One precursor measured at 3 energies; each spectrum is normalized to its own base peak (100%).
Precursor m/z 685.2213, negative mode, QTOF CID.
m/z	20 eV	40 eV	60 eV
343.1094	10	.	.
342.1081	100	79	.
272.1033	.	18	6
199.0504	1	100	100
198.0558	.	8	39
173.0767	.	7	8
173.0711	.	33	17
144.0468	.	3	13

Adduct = [2M-H]-
Formula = C15H16F3N3O3
Name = 3-methyl-1-[(2-oxo-1,2-dihydroquinolin-4-yl)methyl]-3-(3,3,3-trifluoro-2-hydroxypropyl)urea
Smiles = CN(CC(O)C(F)(F)F)C(=O)NCc1cc(=O)[nH]c2ccccc12
